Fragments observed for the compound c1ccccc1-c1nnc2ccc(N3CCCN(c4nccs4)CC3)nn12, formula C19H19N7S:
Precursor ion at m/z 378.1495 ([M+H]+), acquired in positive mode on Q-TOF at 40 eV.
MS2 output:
113.0173 31
127.0331 22
141.0488 40
197.0825 29
224.0932 35
250.1092 33
252.1251 35
378.1496 100
